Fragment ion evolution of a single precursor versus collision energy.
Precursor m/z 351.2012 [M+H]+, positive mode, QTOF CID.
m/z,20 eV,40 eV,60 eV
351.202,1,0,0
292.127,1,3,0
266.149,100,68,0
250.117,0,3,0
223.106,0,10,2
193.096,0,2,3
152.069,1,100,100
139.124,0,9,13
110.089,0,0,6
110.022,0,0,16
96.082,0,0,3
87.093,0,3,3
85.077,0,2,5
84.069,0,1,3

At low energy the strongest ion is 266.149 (C11H19F3N3O+), but at high energy 152.069 (C6H9F3N+) outgrows it.
Formula: C15H25F3N4O2
Smiles: CC(C)NC(=O)N1CCN(C2CCCN(CC(F)(F)F)C2=O)CC1
Name: 4-[2-oxo-1-(2,2,2-trifluoroethyl)piperidin-3-yl]-N-(propan-2-yl)piperazine-1-carboxamide
